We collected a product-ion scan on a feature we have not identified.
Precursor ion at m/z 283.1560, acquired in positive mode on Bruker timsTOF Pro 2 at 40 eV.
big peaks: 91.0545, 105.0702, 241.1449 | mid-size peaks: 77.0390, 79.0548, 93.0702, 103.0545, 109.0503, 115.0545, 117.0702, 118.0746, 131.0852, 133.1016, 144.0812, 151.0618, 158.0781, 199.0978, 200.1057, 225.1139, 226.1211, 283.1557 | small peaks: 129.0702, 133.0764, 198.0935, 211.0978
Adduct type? [M+H]+. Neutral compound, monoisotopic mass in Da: 282.1481. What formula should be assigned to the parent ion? C16H19N4O+. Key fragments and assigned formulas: 241.1449 C14H17N4+; 199.0978 C11H11N4+; 151.0618 C6H7N4O+; 133.1016 C10H13+; 117.0702 C9H9+; 109.0503 C4H5N4+; 105.0702 C8H9+; 91.0545 C7H7+. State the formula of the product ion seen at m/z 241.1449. C14H17N4+. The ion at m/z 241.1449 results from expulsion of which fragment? C2H2O. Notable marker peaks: 91.0545 = benzyl/tropylium; 77.0390 = phenyl. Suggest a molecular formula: C16H18N4O. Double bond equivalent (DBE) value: 10. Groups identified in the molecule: benzene ring, pyrimidine. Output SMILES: Cc1cc(Oc2cc(C(C)C)ccc2C)n2ncnc2n1.
